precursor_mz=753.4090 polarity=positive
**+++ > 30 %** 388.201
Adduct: [2M+Na]+
Formula: C22H27N3O2
Fragments: 388.201 C22H27N3NaO2+
Smiles: CNC1CCN(C(=O)CC(NC(=O)c2ccccc2)c2ccccc2)CC1
Instrument: Bruker timsTOF Pro 2
Collision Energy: 60 eV
Ccs: 285.6
